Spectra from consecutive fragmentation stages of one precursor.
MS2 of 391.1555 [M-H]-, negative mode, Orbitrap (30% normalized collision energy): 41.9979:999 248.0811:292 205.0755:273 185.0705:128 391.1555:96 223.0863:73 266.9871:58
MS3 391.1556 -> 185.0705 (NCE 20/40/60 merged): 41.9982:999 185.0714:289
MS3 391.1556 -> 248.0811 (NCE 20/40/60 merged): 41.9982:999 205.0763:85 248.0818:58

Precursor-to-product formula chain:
C25H19N4O- -(C10H9N)-> C15H10N3O-
- Formula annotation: C25H20N4O
- What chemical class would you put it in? Quinolines and derivatives / Quinoline carboxamides
- Tentative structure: O=C(NCCc1c[nH]c2ccccc12)c1cc(-c2ccccn2)nc2ccccc12
